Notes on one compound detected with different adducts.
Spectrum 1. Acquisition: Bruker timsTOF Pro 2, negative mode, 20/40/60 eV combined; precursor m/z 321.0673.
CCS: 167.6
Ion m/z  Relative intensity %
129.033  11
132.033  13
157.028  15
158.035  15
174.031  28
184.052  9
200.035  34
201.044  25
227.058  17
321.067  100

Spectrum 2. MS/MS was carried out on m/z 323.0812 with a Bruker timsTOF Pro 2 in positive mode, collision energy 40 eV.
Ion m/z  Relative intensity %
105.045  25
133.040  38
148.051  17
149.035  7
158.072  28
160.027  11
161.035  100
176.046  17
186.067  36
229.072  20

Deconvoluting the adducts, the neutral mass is 322.0746 from 321.0673 as [M-H]-; 322.0739 from 323.0812 as [M+H]+.
1. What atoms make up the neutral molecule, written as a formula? C13H14N4O4S
2. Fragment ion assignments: from the [M-H]- precursor, 227.058 C11H7N4O2-; 132.033 C7H4N2O-
3. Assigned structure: C(C)S(=O)(=O)CCc1noc(-c2cccc3[nH]c(=O)[nH]c23)n1
